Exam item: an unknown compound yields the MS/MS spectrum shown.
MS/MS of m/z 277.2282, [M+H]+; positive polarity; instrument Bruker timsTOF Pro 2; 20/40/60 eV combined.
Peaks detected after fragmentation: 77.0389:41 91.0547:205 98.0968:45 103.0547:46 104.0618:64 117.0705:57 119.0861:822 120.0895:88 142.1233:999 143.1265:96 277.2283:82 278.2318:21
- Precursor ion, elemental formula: C17H29N2O+
- Peak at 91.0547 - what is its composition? C7H7+
- What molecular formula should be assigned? C17H28N2O
- Functional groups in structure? alcohol; secondary amine; tertiary amine; benzene ring; piperidine
- 2D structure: Cc1ccc(CNCC2CCN(CCO)CC2)c(C)c1
- Proper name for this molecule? 2-[4-({[(2,4-dimethylphenyl)methyl]amino}methyl)piperidin-1-yl]ethan-1-ol
